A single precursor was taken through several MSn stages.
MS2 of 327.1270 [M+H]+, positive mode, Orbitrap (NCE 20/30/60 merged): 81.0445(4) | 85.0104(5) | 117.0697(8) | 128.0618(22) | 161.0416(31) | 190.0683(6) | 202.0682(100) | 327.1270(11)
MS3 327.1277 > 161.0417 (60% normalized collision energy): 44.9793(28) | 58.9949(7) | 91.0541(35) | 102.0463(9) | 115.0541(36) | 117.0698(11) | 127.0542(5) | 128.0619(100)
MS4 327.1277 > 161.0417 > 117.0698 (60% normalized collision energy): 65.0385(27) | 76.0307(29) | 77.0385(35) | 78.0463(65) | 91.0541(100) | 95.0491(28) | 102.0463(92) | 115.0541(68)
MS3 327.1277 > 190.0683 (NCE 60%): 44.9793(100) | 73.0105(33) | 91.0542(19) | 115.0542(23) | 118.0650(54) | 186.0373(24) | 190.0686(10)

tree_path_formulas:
C17H19N4OS+ -(C6H7N3O)-> C11H12NS+
Elemental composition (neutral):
C17H18N4OS
2D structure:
Cc1ccccc1-c1nc(C)c(CNC(=O)Cn2cccn2)s1
